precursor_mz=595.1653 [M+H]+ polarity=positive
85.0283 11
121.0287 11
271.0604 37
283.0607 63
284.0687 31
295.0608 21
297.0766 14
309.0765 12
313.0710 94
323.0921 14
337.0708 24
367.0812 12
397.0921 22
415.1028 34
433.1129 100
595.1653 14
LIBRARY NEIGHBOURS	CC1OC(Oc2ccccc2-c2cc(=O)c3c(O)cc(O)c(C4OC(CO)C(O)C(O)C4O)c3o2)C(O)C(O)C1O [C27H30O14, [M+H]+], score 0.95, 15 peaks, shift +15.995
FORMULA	C27H30O15
PRECURSOR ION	C27H31O15+
NEUTRAL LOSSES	C6H10O5 (an anhydrohexose) to 433.1129
RDBE	13
CLASS	Flavonoids / Flavonoid glycosides
NP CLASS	Shikimates and Phenylpropanoids / Flavonoids
SMILES	c1c(-c2ccc(O)cc2)oc2c(C3OC(CO)C(O)C(O)C3O)c(O)c(C3OC(CO)C(O)C(O)C3O)c(O)c2c1=O
NAME	Vicenin 2
INSTRUMENT	Orbitrap ID-X
COLLISION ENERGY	NCE 20/30/60 merged
